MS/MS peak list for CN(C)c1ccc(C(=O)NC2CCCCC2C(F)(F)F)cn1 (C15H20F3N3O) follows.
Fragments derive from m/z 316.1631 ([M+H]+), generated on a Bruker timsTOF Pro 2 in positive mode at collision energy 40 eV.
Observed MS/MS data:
#1 316.1638,100 <C15H21F3N3O+>
#2 166.0980,58 <C8H12N3O+>
#3 151.0872,14 <C8H11N2O+>
#4 151.0746,12 <C7H10F3+>
#5 135.0558,10 <C7H7N2O+>
#6 121.0767,9
#7 123.0556,7 <C6H7N2O+>
#8 149.0719,6 <C8H9N2O+>
#9 123.0921,6 <C7H11N2+>
#10 164.0823,5 <C8H10N3O+>
#11 314.1483,5
#12 296.1566,3 <C15H20F2N3O+>
